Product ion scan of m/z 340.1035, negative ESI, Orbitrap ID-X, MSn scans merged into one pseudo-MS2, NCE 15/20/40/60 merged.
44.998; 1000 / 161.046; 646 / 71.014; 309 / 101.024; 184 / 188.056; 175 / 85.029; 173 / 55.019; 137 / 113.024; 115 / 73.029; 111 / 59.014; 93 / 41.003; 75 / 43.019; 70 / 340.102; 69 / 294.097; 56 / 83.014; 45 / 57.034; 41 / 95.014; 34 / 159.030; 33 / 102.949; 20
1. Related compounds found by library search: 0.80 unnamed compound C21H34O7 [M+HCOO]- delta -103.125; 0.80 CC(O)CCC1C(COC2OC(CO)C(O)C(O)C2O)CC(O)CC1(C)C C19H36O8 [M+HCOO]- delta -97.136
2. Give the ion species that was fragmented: [M+HCOO]-
3. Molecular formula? C14H17NO6
4. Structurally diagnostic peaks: 113.024 = hexuronic-acid or hexose ring fragment; 59.014 = acetate or sugar cross-ring ion
5. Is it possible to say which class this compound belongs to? Organic oxygen compounds > Organooxygen compounds > Carbohydrates and carbohydrate conjugates
6. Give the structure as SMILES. N#CC(OC1OC(CO)C(O)C(O)C1O)c1ccccc1
7. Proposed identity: Prulaurasin
